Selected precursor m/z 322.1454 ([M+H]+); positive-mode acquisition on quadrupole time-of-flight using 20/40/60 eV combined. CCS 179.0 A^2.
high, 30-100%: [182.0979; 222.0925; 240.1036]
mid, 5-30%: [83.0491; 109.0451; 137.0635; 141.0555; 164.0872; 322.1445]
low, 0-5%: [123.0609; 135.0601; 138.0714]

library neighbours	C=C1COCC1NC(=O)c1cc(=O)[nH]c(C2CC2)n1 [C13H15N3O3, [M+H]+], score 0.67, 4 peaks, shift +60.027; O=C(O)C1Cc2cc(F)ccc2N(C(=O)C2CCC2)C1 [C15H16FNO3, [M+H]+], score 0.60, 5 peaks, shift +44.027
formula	C17H20FNO4
precursor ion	C17H21FNO4+
fragments	240.1036 C12H15FNO3+; 222.0925 C12H13FNO2+; 182.0979 C10H13FNO+; 164.0872 C10H11FN+; 83.0491 C5H7O+
groups	ester, amide, benzene ring, morpholine, aryl fluoride
smiles	O=C(OCC(=O)N1CCOC(c2ccc(F)cc2)C1)C1CCC1
name	2-[2-(4-fluorophenyl)morpholin-4-yl]-2-oxoethyl cyclobutanecarboxylate
